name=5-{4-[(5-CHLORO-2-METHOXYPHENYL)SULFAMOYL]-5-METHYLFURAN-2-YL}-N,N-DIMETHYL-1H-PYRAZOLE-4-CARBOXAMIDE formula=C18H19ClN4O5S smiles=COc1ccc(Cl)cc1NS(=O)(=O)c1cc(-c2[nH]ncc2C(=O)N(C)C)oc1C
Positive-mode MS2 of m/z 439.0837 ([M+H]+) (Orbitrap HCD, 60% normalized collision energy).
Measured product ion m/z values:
mz,intensity,formula
114.0102,59,C5H5ClN+
119.0602,37,C7H7N2+
142.0053,999,C6H5ClNO+
145.0393,22,C8H5N2O+
147.0551,43,C8H7N2O+
157.0287,574,
164.0819,68,
175.0501,44,C9H7N2O2+
